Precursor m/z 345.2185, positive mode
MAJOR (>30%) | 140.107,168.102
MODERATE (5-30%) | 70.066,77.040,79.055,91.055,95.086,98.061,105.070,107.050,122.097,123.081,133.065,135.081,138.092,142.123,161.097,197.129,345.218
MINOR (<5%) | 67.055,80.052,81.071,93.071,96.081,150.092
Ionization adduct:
[M+H]+
Identify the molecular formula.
C20H28N2O3
Canonical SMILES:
c1(C2CC2NC(=O)N2CCC(C3CCOC3)C2)ccc(OCC)cc1
Which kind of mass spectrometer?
Bruker timsTOF Pro 2
Energy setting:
stepped 20/40/60 eV
